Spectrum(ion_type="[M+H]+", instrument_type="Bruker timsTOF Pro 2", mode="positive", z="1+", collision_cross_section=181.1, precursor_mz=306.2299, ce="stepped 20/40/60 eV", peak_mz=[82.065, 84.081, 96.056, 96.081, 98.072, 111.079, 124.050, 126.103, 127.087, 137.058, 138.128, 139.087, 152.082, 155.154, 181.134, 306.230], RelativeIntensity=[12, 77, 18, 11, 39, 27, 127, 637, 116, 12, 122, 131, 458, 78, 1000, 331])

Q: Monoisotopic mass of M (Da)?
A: 305.2216
Q: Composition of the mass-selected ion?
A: C16H28N5O+
Q: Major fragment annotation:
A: 181.134 C10H17N2O+; 152.082 C7H10N3O+; 139.087 C7H11N2O+; 126.103 C6H12N3+; 124.050 C5H6N3O+
Q: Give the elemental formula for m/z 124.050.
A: C5H6N3O+
Q: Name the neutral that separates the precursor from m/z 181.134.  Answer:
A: C6H11N3
Q: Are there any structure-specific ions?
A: 84.081 = tetrahydropyridinium (piperidine type)
Q: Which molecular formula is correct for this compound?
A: C16H27N5O
Q: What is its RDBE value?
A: 6
Q: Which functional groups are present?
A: tertiary amine; urea; piperidine; pyrazole
Q: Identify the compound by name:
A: 1-[1-(cyclopropylmethyl)piperidin-4-yl]-3-(3-ethyl-1-methyl-1H-pyrazol-5-yl)urea
Q: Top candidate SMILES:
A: C1CN(CC2CC2)CCC1NC(=O)Nc1cc(CC)nn1C
